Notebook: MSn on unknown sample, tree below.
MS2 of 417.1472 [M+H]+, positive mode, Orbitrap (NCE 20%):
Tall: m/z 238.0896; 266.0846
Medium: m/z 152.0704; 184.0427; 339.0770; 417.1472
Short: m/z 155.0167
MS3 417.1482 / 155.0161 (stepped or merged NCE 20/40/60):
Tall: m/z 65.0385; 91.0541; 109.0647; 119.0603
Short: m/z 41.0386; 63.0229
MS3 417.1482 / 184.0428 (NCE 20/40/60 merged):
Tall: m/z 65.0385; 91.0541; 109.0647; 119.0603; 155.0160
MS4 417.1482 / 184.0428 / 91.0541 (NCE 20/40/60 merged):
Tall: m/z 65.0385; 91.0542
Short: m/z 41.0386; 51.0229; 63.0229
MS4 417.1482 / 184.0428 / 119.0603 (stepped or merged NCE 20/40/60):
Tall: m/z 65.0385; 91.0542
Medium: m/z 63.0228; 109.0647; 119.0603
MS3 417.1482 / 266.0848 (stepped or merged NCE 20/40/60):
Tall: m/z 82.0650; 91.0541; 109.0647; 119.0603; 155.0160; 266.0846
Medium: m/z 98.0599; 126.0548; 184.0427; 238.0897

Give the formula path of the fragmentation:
C21H25N2O5S+, minus C14H18N2O3 gives C7H7O2S+
C21H25N2O5S+, minus C13H15NO3 gives C8H10NO2S+, minus CH3NO2S gives C7H7+
C21H25N2O5S+, minus C8H9NO2 gives C13H16NO3S+
FORMULA	C21H24N2O5S
SMILES	Cc1ccc(S(=O)(=O)N2CCC(C(=O)Nc3ccc4c(c3)OCCO4)CC2)cc1
